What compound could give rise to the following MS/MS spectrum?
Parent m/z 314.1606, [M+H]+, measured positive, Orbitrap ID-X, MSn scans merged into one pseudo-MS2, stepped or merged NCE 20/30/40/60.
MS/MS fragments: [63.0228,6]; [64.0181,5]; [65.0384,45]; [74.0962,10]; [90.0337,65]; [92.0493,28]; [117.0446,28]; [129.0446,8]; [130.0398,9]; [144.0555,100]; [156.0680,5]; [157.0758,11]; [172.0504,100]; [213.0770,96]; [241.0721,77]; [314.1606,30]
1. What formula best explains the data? C16H19N5O2
2. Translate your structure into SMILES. CCN(CC)C(=O)Cn1c(=O)c2nnc(C)n2c2ccccc21
